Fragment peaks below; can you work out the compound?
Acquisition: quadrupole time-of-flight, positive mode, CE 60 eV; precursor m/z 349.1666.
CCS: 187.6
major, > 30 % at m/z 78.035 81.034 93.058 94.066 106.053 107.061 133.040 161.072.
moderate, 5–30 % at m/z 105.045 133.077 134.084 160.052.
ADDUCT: [M+H]+
NEUTRAL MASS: 348.1586
PRECURSOR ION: C20H21N4O2+
FRAGMENTS: 161.072 C9H9N2O+; 133.040 C7H5N2O+; 107.061 C6H7N2+; 106.053 C6H6N2+; 94.066 C6H8N+; 93.058 C6H7N+; 81.034 C5H5O+; 78.035 C5H4N+
FORMULA: C20H20N4O2
NAME: 6-(azetidin-1-yl)-N-[(furan-2-yl)methyl]-N-[(pyridin-3-yl)methyl]pyridine-3-carboxamide
SMILES: O=C(c1ccc(N2CCC2)nc1)N(Cc1cccnc1)Cc1ccco1
